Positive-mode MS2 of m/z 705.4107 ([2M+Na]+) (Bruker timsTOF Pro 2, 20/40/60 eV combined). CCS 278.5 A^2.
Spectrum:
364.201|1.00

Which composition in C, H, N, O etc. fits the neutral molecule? C20H27N3O2
